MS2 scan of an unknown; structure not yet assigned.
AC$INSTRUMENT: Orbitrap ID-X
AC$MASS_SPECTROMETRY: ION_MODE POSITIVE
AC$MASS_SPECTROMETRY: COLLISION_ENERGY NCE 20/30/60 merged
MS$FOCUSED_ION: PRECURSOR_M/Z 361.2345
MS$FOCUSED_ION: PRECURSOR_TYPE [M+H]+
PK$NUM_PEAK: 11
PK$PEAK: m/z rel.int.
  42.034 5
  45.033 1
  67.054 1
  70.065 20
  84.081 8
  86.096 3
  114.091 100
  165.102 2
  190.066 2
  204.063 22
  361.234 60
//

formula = C18H28N6O2
smiles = Cn1cc(C(=O)Nc2cnn(CCN3CCOCC3)c2)c(C(C)(C)C)n1
